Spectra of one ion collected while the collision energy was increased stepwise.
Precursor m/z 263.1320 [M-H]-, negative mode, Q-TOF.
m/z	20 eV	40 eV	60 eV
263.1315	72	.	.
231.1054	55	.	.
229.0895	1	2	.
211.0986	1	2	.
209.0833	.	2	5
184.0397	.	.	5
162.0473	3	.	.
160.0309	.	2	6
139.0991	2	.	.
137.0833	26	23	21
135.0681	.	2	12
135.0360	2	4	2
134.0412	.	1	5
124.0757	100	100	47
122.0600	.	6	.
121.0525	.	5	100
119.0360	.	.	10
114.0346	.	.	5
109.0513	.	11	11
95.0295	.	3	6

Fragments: 231.1054 C12H12FN4-; 137.0833 C6H9N4-; 121.0525 C5H5N4-; 109.0513 C4H5N4-
Formula: C13H17FN4O
Smiles: Fc1ccc(OC)c(CNc2nnc(C(C)C)[nH]2)c1
